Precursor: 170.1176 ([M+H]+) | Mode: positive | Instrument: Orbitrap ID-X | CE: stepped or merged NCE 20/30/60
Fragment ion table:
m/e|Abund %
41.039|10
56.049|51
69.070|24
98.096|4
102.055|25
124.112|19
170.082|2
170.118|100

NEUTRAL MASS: 169.1103
PRECURSOR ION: C9H16NO2+
FRAGMENTS: 124.112 C8H14N+; 102.055 C4H8NO2+; 98.096 C6H12N+; 69.070 C5H9+; 56.049 C3H6N+; 41.039 C3H5+
NEUTRAL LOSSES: CH2O2 (formic acid (or H2O + CO)) to 124.112
FORMULA: C9H15NO2
RDBE: 3
GROUPS: carboxylic acid; tertiary amine
SMILES: O=C(O)C1CCN1C1CCCC1
